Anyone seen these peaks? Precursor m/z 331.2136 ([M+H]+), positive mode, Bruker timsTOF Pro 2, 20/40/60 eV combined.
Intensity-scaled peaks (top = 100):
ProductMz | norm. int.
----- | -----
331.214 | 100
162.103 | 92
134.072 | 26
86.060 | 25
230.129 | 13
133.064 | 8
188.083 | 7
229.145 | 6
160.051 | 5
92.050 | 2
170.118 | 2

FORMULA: C18H26N4O2
SMILES: C(C)(C)(C)C(=O)NCCCC(=O)Nc1nc2ccccc2n1CC
